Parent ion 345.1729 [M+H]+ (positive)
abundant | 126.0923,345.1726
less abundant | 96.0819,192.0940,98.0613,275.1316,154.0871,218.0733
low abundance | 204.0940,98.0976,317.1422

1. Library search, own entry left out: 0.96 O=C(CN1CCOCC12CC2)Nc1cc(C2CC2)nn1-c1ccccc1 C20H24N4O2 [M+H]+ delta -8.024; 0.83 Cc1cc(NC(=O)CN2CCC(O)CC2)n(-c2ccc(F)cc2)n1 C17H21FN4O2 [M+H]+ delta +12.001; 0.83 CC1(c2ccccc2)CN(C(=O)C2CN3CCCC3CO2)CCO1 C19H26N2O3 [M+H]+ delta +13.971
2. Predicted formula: C18H21FN4O2
3. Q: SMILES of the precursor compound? Cc1cc(NC(=O)CN2CCOCC23CC3)n(-c2ccc(F)cc2)n1
4. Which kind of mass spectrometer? Bruker timsTOF Pro 2
5. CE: stepped 20/40/60 eV
6. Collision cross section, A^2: 179.4
